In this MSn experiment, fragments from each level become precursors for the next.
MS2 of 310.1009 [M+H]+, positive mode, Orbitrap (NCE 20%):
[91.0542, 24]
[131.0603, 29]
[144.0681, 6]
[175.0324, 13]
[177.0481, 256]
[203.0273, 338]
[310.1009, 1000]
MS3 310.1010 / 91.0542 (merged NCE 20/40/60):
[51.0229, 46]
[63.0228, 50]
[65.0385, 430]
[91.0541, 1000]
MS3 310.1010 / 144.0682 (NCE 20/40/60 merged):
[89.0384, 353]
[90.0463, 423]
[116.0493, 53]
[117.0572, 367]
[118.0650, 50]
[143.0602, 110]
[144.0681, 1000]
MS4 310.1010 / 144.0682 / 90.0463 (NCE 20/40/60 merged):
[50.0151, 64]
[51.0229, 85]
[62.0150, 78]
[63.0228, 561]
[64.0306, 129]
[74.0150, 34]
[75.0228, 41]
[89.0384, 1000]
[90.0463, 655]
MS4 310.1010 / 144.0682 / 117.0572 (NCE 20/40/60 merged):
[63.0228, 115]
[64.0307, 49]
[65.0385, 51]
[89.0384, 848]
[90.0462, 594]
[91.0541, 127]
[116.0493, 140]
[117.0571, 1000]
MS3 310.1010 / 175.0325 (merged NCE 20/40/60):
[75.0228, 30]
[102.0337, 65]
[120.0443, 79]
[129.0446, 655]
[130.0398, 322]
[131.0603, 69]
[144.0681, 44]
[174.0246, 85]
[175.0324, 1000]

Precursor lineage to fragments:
C17H16N3OS+, minus C10H9N3OS gives C7H7+
C17H16N3OS+, minus C8H9NO gives C9H7N2S+
Question: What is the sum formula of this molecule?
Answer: C17H15N3OS
Question: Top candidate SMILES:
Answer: O=C(CSc1ncnc2ccccc12)NCc1ccccc1
